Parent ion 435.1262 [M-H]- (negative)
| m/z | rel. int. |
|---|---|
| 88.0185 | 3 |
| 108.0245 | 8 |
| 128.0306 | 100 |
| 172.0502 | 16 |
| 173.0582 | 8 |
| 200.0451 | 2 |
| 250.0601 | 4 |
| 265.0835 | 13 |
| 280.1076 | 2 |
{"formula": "C23H18F2N4O3", "fragments": "173.0582 C9H7N3O-, 172.0502 C9H6N3O-, 128.0306 C6H4F2N-, 108.0245 C6H3FN-, 88.0185 C6H2N-", "groups": "methoxy; urea; benzene ring; pyrimidine; aryl fluoride", "smiles": "COc1ccc(-n2c(C)nc3ccc(NC(=O)Nc4cc(F)ccc4F)cc3c2=O)cc1", "instrument": "Orbitrap ID-X", "collision_energy": "NCE 60"}
